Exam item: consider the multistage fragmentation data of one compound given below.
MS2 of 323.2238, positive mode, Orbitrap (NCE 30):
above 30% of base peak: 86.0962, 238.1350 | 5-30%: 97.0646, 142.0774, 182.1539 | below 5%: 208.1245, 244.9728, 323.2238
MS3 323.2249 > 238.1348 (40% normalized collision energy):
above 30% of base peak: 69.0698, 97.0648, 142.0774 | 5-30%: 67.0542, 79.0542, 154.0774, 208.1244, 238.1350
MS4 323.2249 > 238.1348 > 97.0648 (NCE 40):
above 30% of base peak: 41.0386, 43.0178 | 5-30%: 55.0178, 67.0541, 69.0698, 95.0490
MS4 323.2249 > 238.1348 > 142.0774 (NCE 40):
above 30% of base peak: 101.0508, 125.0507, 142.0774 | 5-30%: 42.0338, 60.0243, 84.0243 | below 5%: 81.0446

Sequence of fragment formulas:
C17H28FN4O+ -(C5H11N)-> C12H17FN3O+ -(C6H8FN3)-> C6H9O+
C17H28FN4O+ -(C5H11N)-> C12H17FN3O+ -(C6H8O)-> C6H9FN3+
- So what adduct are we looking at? [M+H]+
- MolecularFormula: C17H27FN4O
- Suggested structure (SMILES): Cc1nc(C)c(F)c(NCC2(N3CCCCC3)CCOCC2)n1
